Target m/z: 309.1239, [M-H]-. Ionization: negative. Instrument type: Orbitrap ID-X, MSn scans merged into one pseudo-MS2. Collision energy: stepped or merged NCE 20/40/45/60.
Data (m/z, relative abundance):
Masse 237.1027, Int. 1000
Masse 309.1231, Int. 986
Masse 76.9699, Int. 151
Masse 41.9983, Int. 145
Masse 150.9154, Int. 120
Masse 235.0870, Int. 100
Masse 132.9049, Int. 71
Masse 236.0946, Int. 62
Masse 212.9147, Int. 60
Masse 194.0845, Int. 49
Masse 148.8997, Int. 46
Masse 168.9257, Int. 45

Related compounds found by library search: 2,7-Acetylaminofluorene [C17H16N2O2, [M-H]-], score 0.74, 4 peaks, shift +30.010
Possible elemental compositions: C15H22ClF3O (+0.2 ppm), C6H18F4N8S (+0.2 ppm), C14H22F3O2P (+0.7 ppm), C18H18N2O3 (-1.8 ppm), C10H20ClFN6O2 (-2.8 ppm); 21 CHNOPSFCl formulas within 5 ppm
Q: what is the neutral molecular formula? C18H18N2O3
Label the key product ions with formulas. 237.1027 C15H13N2O-; 236.0946 C15H12N2O-; 235.0870 C15H11N2O-; 194.0845 C13H10N2-; 41.9983 CNO-
Is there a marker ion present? 41.9983 = cyanate
Annotated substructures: ester; lactam; benzene ring
What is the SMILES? CCOC(=O)c1c(C)[nH]c(C=C2C(=O)Nc3ccccc32)c1C
What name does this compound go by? VEGF Receptor 2 Kinase Inhibitor I
